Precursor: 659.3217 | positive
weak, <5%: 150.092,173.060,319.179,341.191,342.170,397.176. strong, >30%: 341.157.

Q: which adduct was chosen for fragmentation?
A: [2M+Na]+
Q: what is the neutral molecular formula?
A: C14H21F3N4O
Q: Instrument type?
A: Bruker timsTOF Pro 2
Q: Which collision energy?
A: stepped 20/40/60 eV
Q: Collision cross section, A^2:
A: 234.7
